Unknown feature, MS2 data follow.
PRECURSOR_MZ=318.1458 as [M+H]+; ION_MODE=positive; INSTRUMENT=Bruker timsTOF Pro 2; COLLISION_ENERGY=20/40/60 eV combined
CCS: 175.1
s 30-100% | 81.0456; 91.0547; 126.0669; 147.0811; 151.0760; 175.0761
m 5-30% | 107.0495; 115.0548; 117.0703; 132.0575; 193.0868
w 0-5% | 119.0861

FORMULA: C16H19N3O4
SMILES: COc1cccc(C(C)(CC(=O)O)NC(=O)Cn2cccn2)c1
